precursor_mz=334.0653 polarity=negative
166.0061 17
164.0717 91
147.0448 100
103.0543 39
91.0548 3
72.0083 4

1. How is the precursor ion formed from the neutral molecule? [M-H]-
2. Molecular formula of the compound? C17H15ClFNO3
3. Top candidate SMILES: C(=O)(O)C(Cc1ccccc1)NC(=O)Cc1c(F)cccc1Cl
4. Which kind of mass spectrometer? Bruker timsTOF Pro 2
5. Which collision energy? 40 eV
6. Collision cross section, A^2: 174.3
